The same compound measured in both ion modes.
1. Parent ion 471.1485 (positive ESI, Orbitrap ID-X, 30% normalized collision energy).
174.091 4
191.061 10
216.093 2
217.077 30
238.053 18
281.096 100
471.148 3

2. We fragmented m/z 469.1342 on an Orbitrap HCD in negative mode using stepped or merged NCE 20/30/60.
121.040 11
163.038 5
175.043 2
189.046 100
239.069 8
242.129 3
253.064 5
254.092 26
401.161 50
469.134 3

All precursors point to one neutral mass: 470.1412 from 471.1485 as [M+H]+; 470.1415 from 469.1342 as [M-H]-.
formula: C23H23FN4O4S
fragments: from the [M-H]- precursor, 253.064 C11H13N2O3S-, 239.069 C13H9N3O2-, 163.038 C7H5N3O2-, 121.040 C6H5N2O-
smiles: O=C(NCCn1nc(-c2ccc(F)cc2)ccc1=O)c1ccc(S(=O)(=O)N2CCCC2)cc1
